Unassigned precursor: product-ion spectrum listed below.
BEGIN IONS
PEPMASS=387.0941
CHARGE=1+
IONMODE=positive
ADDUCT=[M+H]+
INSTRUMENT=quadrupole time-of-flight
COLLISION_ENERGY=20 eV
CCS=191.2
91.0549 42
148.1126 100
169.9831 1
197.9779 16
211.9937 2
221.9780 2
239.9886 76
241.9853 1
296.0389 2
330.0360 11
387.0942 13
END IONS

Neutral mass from [M+H]+: 387.0941 - 1.0073 = 386.0868 Da.
186 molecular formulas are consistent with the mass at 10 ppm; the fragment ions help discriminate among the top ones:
C18H18N4O2S2 -0.8 ppm, 100%
C17H14N4O7 +1.5 ppm, 100%
C20H19ClN2O2S +3.2 ppm, 100%
C20H19ClN2O2S and C17H14N4O7 explain the fragments about equally well. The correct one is C20H19ClN2O2S (+3.2 ppm, RDBE 12).
So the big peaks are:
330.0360 C17H13ClNO2S+, loss of C3H7N
239.9886 C10H7ClNO2S+, loss of C10H13N
197.9779 C8H5ClNOS+, loss of C12H15NO
148.1126 C10H14N+, loss of C10H6ClNO2S
91.0549 C7H7+, loss of C13H13ClN2O2S; benzyl/tropylium
Final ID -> O=C1Nc2cc(Cl)ccc2SC1CC(=O)N(Cc1ccccc1)C1CC1 | C20H19ClN2O2S
